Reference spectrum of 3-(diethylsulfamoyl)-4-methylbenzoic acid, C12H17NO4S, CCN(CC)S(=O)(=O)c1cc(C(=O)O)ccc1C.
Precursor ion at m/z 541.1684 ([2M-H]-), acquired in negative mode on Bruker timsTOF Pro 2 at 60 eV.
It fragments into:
over 30%: 136.045
5 to 30%: 64.971
up to 5%: 63.965 137.006
Collision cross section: 221.7
